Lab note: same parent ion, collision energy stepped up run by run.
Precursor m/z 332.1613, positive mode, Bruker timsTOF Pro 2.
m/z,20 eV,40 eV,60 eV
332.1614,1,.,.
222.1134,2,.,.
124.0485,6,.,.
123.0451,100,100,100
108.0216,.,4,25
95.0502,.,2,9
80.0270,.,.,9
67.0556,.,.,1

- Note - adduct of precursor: [M+H]+
- For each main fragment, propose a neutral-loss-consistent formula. 123.0451 C7H7O2+
- Formula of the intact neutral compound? C17H21N3O4
- What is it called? (2R,3S)-3-(3-cyclopropyl-1,2,4-oxadiazol-5-yl)-4-(2-ethylfuran-3-carbonyl)-2-methylmorpholine
- Proposed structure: CCc1occc1C(=O)N1CCOC(C)C1c1nc(C2CC2)no1
